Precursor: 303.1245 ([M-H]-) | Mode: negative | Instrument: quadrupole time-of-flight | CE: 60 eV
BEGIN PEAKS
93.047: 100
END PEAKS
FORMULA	C18H16N4O
FRAGMENTS	93.047 C5H5N2-
GROUPS	amide; benzene ring; pyridine
NAME	6-methyl-N-{4-[(pyridin-4-yl)methyl]phenyl}pyridazine-4-carboxamide
SMILES	Cc1cc(C(=O)Nc2ccc(Cc3ccncc3)cc2)cnn1
